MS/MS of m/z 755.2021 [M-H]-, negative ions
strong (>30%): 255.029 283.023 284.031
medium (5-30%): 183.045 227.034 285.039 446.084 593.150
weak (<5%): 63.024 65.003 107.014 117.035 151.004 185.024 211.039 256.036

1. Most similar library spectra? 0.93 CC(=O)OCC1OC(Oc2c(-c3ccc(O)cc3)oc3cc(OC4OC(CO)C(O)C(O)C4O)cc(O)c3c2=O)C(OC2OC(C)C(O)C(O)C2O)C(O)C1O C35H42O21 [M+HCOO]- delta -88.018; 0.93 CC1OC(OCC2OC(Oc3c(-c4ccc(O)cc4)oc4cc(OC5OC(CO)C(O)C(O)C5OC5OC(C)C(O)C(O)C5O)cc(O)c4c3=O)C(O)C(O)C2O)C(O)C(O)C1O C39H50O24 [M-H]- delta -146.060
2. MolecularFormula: C33H40O20
3. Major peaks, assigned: 284.031 C15H8O6-, 283.023 C15H7O6-, 255.029 C14H7O5-
4. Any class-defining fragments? 151.004 = flavonoid A-ring RDA ion (1,3A-)
5. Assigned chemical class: Phenylpropanoids and polyketides > Flavonoids > Flavonoid glycosides
6. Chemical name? Kaempferol 3-O-neohesperidoside 7-O-glucoside
7. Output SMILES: CC1OC(OC2C(Oc3c(-c4ccc(O)cc4)oc4cc(OC5OC(CO)C(O)C(O)C5O)cc(O)c4c3=O)OC(CO)C(O)C2O)C(O)C(O)C1O
8. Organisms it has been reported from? Blackstonia perfoliata, Allium ursinum, Allium neapolitanum
9. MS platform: Orbitrap ID-X, MSn scans merged into one pseudo-MS2
10. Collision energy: stepped or merged NCE 20/30/40/60
